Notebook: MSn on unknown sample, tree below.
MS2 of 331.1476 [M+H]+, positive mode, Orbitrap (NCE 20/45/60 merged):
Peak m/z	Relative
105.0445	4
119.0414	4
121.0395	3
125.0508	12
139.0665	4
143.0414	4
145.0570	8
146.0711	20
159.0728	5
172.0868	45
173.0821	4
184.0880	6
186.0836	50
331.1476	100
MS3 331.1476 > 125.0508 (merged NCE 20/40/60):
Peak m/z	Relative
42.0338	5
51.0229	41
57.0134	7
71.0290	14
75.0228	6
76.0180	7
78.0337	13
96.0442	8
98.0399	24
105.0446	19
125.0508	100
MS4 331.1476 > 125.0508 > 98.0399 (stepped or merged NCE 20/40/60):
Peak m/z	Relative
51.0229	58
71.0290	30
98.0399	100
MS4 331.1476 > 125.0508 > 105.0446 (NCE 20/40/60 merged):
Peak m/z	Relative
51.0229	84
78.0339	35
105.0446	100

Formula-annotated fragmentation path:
C16H17F2N6+ -(C10H11FN4)-> C6H6FN2+ -(CHN)-> C5H5FN+
C16H17F2N6+ -(C10H11FN4)-> C6H6FN2+ -(FH)-> C6H5N2+
Which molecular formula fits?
C16H16F2N6
SMILES:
Cc1nc(C(F)F)cc(N2CCN(c3ncccc3C#N)CC2)n1
